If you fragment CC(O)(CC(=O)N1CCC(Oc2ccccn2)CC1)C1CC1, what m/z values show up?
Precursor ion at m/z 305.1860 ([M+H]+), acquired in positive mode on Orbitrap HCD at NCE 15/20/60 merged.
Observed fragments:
big peaks [30-100%] at m/z 67.0539 [C5H7+]; 84.0805 [C5H10N+]; 96.0441 [C5H6NO+]; 109.0647 [C7H9O+]; 192.1381 [C12H18NO+]; 287.1754 [C17H23N2O2+].
mid-size peaks [5-30%] at m/z 55.0540 [C4H7+]; 56.0492 [C3H6N+]; 79.0539 [C6H7+]; 81.0696 [C6H9+]; 93.0695 [C7H9+]; 110.0599 [C6H8NO+]; 150.0913 [C9H12NO+]; 204.1019 [C12H14NO2+].
small peaks [0-5%] at m/z 82.0649 [C5H8N+]; 91.0539 [C7H7+].
